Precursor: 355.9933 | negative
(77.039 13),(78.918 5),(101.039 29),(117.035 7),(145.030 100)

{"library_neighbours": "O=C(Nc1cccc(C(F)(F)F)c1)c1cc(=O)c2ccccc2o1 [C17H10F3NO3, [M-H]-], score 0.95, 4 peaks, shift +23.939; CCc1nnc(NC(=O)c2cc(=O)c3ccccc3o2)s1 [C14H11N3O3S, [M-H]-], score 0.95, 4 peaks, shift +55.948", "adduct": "[M-H]-", "formula": "C17H12BrNO3", "fragments": "145.030 C9H5O2-; 117.035 C8H5O-; 101.039 C8H5-; 78.918 Br-", "diagnostic_ions": "78.918 = bromide", "smiles": "Cc1cc(Br)ccc1NC(=O)c1cc(=O)c2ccccc2o1", "instrument": "Bruker timsTOF Pro 2", "collision_energy": "60 eV", "ccs": "175.6"}
